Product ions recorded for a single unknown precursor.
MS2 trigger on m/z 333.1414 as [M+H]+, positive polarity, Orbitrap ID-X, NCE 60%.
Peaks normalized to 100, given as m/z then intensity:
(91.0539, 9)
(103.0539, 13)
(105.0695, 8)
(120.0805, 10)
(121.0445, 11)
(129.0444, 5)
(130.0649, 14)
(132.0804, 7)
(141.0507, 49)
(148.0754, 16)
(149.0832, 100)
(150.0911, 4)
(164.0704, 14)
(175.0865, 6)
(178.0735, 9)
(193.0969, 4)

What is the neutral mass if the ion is [M+H]+? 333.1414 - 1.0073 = 332.1341 Da.
31 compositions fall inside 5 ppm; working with C18H18F2N2O2 (+1.5 ppm; RDBE 10).
Key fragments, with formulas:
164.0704 C9H10NO2+, loss of C9H9F2N
149.0832 C9H11NO+, loss of C9H8F2NO
148.0754 C9H10NO+, loss of C9H9F2NO
141.0507 C8H7F2+, loss of C10H12N2O2
130.0649 C9H8N+, loss of C9H11F2NO2
121.0445 C8H6F+, loss of C10H13FN2O2
120.0805 C8H10N+, loss of C10H9F2NO2
103.0539 C8H7+, loss of C10H12F2N2O2
91.0539 C7H7+, loss of C11H12F2N2O2; benzyl/tropylium
In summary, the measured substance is c1(C(=O)NCCc2cccc(F)c2F)cc(=O)[nH]c2c1CCCC2, of composition C18H18F2N2O2.
